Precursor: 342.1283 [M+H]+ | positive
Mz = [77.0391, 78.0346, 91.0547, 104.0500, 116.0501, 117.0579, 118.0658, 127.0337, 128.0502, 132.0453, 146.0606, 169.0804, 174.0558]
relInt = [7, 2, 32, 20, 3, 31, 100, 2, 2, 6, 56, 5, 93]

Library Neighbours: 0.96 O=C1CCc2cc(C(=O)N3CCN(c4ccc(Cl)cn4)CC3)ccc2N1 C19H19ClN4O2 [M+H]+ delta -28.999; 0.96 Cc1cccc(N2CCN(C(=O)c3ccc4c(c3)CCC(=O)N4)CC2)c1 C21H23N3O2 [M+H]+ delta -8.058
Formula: C18H19N3O2S
Precursor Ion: C18H20N3O2S+
Smiles: CC1CCc2nc(NC(=O)c3ccc4c(c3)CCC(=O)N4)sc2C1
Instrument: Bruker timsTOF Pro 2
Collision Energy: 60 eV
Ccs: 189.3
